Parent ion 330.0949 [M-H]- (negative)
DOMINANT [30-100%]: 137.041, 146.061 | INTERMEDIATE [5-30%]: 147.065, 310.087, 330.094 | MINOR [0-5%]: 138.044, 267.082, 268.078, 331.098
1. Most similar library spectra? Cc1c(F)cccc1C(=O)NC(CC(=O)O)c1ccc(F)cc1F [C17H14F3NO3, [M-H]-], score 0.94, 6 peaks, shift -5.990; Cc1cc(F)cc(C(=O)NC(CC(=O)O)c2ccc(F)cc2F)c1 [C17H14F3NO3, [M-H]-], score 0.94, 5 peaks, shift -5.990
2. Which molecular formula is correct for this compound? C18H15F2NO3
3. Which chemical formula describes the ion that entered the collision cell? C18H14F2NO3-
4. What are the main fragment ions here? 310.087 C18H13FNO3-; 146.061 C9H8NO-; 137.041 C8H6FO-
5. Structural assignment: O=C(O)CC(NC(=O)C1Cc2ccccc21)c1ccc(F)cc1F
6. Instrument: Bruker timsTOF Pro 2
7. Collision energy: 20 eV
8. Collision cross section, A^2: 188.4
